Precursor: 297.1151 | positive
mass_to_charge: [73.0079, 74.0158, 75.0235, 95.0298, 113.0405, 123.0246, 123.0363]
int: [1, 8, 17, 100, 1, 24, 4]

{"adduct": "[M+H]+", "formula": "C16H13FN4O", "precursor_ion": "C16H14FN4O+", "fragments": "123.0246 C7H4FO+; 95.0298 C6H4F+", "rdbe": "12", "groups": "amide; benzene ring; pyridine; pyrazole; aryl fluoride", "name": "4-fluoro-N-[3-methyl-1-(pyridin-2-yl)-1H-pyrazol-5-yl]benzamide", "smiles": "Cc1cc(NC(=O)c2ccc(F)cc2)n(-c2ccccn2)n1", "instrument": "Bruker timsTOF Pro 2", "collision_energy": "60 eV", "ccs": "168.2"}
